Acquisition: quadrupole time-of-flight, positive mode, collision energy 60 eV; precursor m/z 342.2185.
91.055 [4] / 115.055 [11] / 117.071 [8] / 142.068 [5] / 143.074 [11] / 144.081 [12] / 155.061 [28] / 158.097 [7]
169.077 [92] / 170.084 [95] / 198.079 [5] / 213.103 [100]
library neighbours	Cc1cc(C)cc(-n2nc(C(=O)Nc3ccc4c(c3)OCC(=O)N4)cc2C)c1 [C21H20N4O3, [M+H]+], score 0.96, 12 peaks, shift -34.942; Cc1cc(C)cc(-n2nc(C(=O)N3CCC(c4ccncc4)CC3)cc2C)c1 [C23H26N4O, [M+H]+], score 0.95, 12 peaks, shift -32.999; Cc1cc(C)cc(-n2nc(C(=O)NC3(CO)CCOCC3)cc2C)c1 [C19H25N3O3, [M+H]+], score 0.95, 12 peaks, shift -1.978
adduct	[M+H]+
candidate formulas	C18H32NO3P (-2.2 ppm), C11H29FN7O2P (+2.3 ppm), C20H27N3O2 (+2.6 ppm), C25H27N (-9.2 ppm); 29 CHNOPSFCl formulas within 10 ppm
formula	C20H27N3O2
fragments	213.103 C13H13N2O+, 198.079 C12H10N2O+, 170.084 C11H10N2+, 169.077 C11H9N2+, 91.055 C7H7+
smiles	Cc1cc(C)cc(-n2nc(C(=O)NC3CCC(CO)CC3)cc2C)c1
